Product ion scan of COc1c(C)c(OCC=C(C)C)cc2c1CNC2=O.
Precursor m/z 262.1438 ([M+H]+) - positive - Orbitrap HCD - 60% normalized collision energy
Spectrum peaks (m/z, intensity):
# MEDIUM
151.0758
# TALL
91.0543 93.0699 96.0445 121.0650 123.0681 151.0629 179.0582
